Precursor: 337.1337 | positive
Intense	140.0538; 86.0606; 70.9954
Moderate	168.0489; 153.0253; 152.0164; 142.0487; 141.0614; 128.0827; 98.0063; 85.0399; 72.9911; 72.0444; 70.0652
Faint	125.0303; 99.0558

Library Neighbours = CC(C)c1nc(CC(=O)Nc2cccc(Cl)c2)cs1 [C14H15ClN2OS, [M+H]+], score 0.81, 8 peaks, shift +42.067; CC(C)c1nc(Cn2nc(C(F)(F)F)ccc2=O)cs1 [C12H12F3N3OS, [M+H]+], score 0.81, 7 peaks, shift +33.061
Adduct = [M+H]+
Candidate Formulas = C15H20N4O3S (+2.4 ppm), C22H21ClO (-5.0 ppm), C20H20N2OS (-9.6 ppm), C11H22F2O9 (+9.6 ppm); 65 CHNOPSFCl formulas within 10 ppm
Formula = C15H20N4O3S
Rdbe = 8
Smiles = CC(C)c1nc(CC(=O)N2CCOC(c3nnc(C)o3)C2)cs1
Instrument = Bruker timsTOF Pro 2
Collision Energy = 60 eV
Ccs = 172.0
